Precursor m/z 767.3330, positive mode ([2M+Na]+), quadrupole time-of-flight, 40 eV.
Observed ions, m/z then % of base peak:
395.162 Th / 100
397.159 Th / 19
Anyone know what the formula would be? C20H25ClN4O.
